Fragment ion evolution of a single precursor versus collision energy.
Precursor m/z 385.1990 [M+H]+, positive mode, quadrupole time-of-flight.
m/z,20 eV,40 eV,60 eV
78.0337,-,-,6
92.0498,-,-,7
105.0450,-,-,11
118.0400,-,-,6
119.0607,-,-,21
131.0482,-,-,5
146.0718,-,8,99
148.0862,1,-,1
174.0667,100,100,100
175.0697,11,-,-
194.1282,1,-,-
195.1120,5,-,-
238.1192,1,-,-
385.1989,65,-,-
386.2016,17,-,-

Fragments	174.0667 C9H8N3O+; 146.0718 C8H8N3+; 119.0607 C7H7N2+; 105.0450 C6H5N2+
Formula	C19H24N6O3
Smiles	Cc1nn(C)c2ncc(C(=O)NCCCN3C(=O)NC4(CCCC4)C3=O)cc12
Name	N-(3-{2,4-dioxo-1,3-diazaspiro[4.4]nonan-3-yl}propyl)-1,3-dimethyl-1H-pyrazolo[3,4-b]pyridine-5-carboxamide
